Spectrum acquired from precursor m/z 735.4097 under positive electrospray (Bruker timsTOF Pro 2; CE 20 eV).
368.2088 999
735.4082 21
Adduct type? [2M+H]+
Calc. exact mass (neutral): 367.2008
Deduce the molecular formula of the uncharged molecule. C20H25N5O2
Which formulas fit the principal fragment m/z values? 368.2088 C20H26N5O2+
